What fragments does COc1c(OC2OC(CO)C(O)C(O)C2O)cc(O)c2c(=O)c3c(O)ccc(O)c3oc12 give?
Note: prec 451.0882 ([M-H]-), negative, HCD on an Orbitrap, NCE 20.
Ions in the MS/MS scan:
# m/z (Th)	height
289.0339	10
451.0859	100
